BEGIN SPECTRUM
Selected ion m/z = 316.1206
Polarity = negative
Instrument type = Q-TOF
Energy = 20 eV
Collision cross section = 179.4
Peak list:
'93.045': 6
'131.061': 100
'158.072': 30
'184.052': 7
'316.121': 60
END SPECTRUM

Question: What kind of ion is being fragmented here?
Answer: [M-H]-
Question: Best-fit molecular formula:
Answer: C18H15N5O
Question: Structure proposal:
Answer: Cc1c(C#N)cccc1NC(=O)c1cnn(-c2ccccn2)c1C
